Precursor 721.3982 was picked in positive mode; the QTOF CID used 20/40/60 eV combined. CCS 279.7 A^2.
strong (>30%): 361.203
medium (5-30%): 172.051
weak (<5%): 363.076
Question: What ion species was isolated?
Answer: [2M+H]+
Question: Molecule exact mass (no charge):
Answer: 360.1950
Question: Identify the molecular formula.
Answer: C22H24N4O
Question: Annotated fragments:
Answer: 361.203 C22H25N4O+; 172.051 C9H6N3O+
Question: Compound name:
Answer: 4-(4-ethylphenyl)-1-[4-(1H-1,2,4-triazol-5-yl)benzoyl]piperidine
Question: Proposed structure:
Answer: CCc1ccc(C2CCN(C(=O)c3ccc(-c4ncn[nH]4)cc3)CC2)cc1
